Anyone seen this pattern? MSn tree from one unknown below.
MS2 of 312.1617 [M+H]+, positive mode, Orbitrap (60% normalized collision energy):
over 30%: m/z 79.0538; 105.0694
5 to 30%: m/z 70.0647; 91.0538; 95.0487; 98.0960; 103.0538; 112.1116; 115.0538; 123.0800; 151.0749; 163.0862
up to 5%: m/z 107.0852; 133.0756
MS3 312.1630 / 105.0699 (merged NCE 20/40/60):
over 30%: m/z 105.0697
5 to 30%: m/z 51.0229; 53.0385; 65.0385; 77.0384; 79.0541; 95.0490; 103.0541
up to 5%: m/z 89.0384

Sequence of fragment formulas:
C16H26NO3S+, minus C8H17NO3S gives C8H9+
1. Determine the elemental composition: C16H25NO3S
2. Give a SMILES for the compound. c1(C)cc(S(=O)(=O)N2CC(C)CC(C)C2)cc(C)c1OC
